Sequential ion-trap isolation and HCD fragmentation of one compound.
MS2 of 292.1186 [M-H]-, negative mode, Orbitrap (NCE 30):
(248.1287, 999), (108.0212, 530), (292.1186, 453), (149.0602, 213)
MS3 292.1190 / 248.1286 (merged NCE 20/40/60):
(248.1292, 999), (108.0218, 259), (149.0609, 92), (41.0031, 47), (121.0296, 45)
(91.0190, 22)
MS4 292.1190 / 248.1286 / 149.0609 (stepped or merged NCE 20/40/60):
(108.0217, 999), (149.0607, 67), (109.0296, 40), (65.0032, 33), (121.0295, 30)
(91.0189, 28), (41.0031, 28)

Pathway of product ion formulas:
C15H18NO5-, minus CO2 gives C14H18NO3-, minus C5H9NO gives C9H9O2-
{"formula": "C15H19NO5", "smiles": "CC(C)C(NC(=O)c1ccc2c(c1)OCCCO2)C(=O)O"}
